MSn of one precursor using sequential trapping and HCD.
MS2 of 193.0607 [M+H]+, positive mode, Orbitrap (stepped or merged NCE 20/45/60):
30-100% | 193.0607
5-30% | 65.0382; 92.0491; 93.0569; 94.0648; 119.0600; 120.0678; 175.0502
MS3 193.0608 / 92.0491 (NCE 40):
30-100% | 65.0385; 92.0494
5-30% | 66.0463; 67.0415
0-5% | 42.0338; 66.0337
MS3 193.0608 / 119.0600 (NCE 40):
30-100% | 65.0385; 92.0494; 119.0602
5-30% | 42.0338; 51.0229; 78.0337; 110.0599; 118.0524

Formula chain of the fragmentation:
C9H9N2O3+, minus C2H2O3 gives C7H7N2+
- Based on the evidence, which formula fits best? C9H8N2O3
- Which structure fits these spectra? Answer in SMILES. Cn1cc(-c2ccc(C(=O)O)o2)cn1
